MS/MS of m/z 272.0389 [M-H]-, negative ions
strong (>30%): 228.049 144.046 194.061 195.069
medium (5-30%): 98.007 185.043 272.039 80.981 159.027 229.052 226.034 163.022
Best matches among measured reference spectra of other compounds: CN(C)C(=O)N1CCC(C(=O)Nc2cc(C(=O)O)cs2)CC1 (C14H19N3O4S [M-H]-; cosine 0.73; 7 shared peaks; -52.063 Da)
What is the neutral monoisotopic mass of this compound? 273.0460
Q: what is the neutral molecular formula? C14H11NO3S
Substructures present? carboxylic acid; amide; benzene ring; thiophene
Structure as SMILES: O=C(O)c1csc(NC(=O)C2Cc3ccccc32)c1
Identity: 5-{bicyclo[4.2.0]octa-1,3,5-triene-7-amido}thiophene-3-carboxylic acid
MS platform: Bruker timsTOF Pro 2
Which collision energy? stepped 20/40/60 eV
CCS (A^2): 163.9
